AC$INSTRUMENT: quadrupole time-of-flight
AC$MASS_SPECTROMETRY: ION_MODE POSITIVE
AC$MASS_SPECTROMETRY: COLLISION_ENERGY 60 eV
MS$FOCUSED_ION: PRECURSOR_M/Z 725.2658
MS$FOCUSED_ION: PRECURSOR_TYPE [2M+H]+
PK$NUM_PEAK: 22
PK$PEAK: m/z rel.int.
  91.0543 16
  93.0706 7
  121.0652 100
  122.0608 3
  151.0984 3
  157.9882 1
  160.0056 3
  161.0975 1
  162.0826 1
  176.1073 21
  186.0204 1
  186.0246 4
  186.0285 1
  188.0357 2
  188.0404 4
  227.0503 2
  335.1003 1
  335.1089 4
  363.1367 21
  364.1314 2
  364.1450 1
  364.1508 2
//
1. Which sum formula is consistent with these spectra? C18H22N2O4S
2. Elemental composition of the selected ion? C36H45N4O8S2+
3. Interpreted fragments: 176.1073 C11H14NO+, 160.0056 C5H6NO3S+, 121.0652 C8H9O+, 93.0706 C7H9+, 91.0543 C7H7+
4. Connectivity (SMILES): CCOc1ccc(S(=O)(=O)N(Cc2ccccc2OC)C2CC2)cn1
